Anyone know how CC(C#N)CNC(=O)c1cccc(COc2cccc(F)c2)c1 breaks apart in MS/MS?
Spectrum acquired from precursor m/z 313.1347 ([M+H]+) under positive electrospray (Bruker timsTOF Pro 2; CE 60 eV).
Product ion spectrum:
# tall
77.039 89.039 90.047 115.055 117.061 125.040 144.081 152.063 183.061
# medium
116.050 118.041 153.070
